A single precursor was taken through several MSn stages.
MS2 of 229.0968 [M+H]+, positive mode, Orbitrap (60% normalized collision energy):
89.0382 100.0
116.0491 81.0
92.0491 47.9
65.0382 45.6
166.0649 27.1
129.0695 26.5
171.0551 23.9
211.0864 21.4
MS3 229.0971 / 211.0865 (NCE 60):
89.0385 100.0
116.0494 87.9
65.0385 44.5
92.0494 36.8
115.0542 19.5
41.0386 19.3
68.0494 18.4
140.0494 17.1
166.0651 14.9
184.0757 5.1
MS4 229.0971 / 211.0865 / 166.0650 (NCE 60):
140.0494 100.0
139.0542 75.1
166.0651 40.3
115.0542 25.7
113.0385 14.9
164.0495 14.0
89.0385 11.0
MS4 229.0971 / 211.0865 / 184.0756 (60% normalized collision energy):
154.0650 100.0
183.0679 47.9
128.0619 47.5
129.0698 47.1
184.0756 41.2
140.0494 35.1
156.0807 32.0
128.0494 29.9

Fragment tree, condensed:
C13H13N2O2+, minus H2O gives C13H11N2O+, minus CH3NO gives C12H8N+
C13H13N2O2+, minus H2O gives C13H11N2O+, minus CHN gives C12H10NO+
From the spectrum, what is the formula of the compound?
C13H12N2O2
Can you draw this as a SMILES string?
O=C(O)c1ccccc1-n1ccc(C2CC2)n1
